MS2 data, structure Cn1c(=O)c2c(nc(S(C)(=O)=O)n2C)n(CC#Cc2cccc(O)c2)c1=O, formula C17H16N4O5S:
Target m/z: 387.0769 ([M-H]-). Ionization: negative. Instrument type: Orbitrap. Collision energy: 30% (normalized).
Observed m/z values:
178.0494 3
179.0574 11
192.0649 16
193.0728 52
257.0344 100
266.0927 12
308.0904 6
323.1136 24
